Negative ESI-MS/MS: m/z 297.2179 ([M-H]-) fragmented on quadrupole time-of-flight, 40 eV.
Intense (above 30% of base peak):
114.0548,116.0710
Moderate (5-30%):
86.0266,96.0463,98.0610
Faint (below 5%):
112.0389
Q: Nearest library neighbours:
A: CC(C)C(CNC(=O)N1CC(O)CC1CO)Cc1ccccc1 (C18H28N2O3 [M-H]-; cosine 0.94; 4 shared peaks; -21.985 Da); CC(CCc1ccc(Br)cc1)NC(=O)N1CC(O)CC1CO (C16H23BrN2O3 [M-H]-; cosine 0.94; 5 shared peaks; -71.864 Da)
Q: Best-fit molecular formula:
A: C16H30N2O3
Q: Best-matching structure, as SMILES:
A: CC(C)C1CCCC(NC(=O)N2CC(O)CC2CO)CC1
